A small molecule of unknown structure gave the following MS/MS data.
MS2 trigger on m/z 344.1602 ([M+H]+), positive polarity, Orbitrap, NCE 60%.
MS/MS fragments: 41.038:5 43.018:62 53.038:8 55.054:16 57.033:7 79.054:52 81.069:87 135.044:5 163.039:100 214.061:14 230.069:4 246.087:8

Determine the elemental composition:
C18H21N3O4
Molecular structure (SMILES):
COC(=O)c1ccc(C(=O)Nc2cnn(CC3CCCCO3)c2)cc1
